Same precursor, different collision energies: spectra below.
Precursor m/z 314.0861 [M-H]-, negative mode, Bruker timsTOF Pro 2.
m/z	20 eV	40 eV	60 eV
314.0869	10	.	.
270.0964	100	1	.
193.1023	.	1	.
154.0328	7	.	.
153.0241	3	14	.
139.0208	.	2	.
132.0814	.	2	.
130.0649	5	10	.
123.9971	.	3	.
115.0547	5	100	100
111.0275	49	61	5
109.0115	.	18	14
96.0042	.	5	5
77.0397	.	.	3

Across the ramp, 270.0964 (C16H16NOS-) is the base peak at the low end and 115.0547 (C9H7-) at the high end.
{"formula": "C17H17NO3S", "smiles": "Cc1ccc(CC(=O)NC2CC(C(=O)O)c3ccccc32)s1"}
